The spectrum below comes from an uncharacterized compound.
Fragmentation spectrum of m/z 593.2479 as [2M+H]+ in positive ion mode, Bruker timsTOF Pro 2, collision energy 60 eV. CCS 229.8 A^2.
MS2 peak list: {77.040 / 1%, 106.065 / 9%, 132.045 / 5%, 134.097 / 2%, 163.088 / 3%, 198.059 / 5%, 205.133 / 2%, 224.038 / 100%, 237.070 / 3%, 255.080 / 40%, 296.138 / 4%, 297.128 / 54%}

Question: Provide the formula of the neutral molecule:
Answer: C14H20N2O3S
Question: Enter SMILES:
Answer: CC(C)N(C)C(=O)c1ccc(N2CCCS2(=O)=O)cc1
